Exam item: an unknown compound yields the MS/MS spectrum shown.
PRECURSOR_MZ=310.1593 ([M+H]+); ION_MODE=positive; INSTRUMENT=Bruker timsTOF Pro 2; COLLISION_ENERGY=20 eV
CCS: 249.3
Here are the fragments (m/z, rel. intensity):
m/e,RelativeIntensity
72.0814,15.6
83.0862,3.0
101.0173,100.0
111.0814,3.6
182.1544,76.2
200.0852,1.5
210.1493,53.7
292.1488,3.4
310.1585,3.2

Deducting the [M+H]+ adduct from the precursor gives 310.1593 - 1.0073 = 309.1520 Da.
Formula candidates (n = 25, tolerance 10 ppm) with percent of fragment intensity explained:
C12H24FN3O3S -0.7 ppm, 100%
C15H23N3O2S +3.0 ppm, 100%
C13H25FNO4P +4.9 ppm, 100%
Fragment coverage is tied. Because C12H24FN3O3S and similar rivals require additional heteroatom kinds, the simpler C15H23N3O2S is chosen (+3.0 ppm; RDBE 6).
Main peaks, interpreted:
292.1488 C15H22N3OS+, loss of water (H2O)
210.1493 C12H20NO2+, loss of C3H4N2S
182.1544 C11H20NO+, loss of C4H4N2OS
111.0814 C7H11O+, loss of C8H13N3OS
101.0173 C3H5N2S+, loss of C12H19NO2
83.0862 C6H11+, loss of C9H13N3O2S
72.0814 C4H10N+, loss of C11H14N2O2S; valine immonium
So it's CC(C)C(NC(=O)C1CCCCC1)C(=O)Nc1nccs1, which fits C15H23N3O2S.
